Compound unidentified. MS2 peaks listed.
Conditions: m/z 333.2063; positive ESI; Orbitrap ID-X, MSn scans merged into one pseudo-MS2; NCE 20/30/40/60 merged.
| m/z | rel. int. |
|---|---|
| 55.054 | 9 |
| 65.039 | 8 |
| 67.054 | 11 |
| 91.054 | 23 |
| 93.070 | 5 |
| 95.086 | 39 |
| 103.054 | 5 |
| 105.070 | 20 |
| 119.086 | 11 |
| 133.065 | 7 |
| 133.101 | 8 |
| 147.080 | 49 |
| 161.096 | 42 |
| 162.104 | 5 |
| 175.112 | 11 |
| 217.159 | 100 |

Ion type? [M+H]+. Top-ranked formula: C20H28O4. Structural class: Lipids and lipid-like molecules > Prenol lipids > Sesquiterpenoids. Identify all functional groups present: ester, ketone, alcohol. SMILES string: CC(=CCO)C(=O)OC1CCC2=CC(=O)C(=C(C)C)CC2(C)C1C.
